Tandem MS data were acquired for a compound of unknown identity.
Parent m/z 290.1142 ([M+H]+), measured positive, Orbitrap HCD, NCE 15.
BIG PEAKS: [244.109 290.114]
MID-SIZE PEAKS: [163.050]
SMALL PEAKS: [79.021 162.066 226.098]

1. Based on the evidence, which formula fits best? C14H15N3O4
2. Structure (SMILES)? C1(NC(=O)c2cn3ccccc3n2)(C(=O)O)CCOCC1
